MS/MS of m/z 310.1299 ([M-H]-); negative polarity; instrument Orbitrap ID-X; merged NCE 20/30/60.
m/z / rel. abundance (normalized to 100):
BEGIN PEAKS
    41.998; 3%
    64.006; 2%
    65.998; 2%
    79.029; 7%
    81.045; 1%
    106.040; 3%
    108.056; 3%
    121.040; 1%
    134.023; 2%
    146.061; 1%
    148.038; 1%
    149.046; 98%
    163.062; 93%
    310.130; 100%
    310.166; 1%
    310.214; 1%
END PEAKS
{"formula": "C16H17N5O2", "groups": "amide, benzene ring, pyrazole, pyrimidine", "smiles": "n1(C)ncc2c(=O)n(CC(=O)Nc3ccc(C)c(C)c3)cnc21", "name": "N-(3,4-dimethylphenyl)-2-{1-methyl-4-oxo-1H,4H,5H-pyrazolo[3,4-d]pyrimidin-5-yl}acetamide"}
